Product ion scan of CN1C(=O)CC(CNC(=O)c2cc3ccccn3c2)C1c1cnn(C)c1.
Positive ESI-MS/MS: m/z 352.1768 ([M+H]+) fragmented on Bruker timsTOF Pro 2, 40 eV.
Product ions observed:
INTENSE (30-100%): m/z 144.0447 [C9H6NO+]
MODERATE (5-30%): m/z 192.1135 [C10H14N3O+],180.1133 [C9H14N3O+],161.0712 [C9H9N2O+],149.0715 [C8H9N2O+],135.0920 [C8H11N2+],133.0766 [C8H9N2+],121.0764 [C7H9N2+],116.0500 [C8H6N+],110.0605 [C6H8NO+]
FAINT (0-5%): m/z 164.1188 [C9H14N3+],118.0656 [C8H8N+],106.0651 [C7H8N+],95.0610 [C5H7N2+],89.0392
CCS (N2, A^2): 188.2
